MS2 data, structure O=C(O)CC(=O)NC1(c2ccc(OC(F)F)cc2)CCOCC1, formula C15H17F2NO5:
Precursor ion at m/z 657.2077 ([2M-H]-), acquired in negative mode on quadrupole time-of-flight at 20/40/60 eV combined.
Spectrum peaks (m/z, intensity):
strong (>30%): 328.100 284.111
medium (5-30%): 157.047
weak (<5%): 657.207 211.094
CCS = 234.9
